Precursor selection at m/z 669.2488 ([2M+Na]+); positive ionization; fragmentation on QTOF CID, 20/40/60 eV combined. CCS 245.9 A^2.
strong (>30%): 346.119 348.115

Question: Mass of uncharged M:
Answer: 323.1288
Question: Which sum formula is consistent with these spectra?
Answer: C17H22ClNO3
